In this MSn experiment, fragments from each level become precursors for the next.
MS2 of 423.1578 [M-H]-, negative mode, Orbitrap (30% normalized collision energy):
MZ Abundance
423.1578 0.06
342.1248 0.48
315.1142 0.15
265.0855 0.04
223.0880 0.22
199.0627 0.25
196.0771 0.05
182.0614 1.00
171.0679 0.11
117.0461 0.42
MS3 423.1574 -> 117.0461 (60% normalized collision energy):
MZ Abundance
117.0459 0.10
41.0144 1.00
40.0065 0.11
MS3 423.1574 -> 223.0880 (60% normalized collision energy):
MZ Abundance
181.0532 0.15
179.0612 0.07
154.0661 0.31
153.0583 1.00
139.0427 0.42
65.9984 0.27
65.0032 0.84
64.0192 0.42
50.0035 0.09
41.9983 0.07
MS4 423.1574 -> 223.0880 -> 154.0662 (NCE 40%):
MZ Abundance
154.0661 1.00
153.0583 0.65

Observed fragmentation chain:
C24H19N6O2- -(C17H14N4O2)-> C7H5N2-
C24H19N6O2- -(C10H8N4O)-> C14H11N2O-
- Which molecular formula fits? C24H20N6O2
- Top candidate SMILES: Cc1ccc(-c2cc(C(=O)NCc3nncn3-c3ccccc3)c3c(C)noc3n2)cc1
